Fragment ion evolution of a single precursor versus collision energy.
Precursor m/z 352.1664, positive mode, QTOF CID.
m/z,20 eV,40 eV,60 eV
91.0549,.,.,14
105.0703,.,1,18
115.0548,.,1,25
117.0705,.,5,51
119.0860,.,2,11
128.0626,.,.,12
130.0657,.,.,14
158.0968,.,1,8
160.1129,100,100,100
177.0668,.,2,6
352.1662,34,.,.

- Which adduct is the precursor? [M+H]+
- Exercise: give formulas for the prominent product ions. 160.1129 C11H14N+; 130.0657 C9H8N+; 128.0626 C10H8+; 119.0860 C9H11+; 117.0705 C9H9+; 115.0548 C9H7+; 105.0703 C8H9+; 91.0549 C7H7+
- Give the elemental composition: C20H21N3O3
- Annotated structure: CC(C(=O)Nc1cccc2c1OCC(=O)N2)N1CCc2ccccc2C1
